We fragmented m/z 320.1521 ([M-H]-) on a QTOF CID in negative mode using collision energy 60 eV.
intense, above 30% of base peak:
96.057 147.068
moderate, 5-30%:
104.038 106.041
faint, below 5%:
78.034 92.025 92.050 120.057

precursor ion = C18H18N5O-
fragments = 147.068 C7H7N4-
formula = C18H19N5O
rdbe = 12
smiles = Cc1cc2nccc(NC(=O)NCc3ccc4c(c3)CCC4)n2n1
name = 1-[(2,3-dihydro-1H-inden-5-yl)methyl]-3-{2-methylpyrazolo[1,5-a]pyrimidin-7-yl}urea
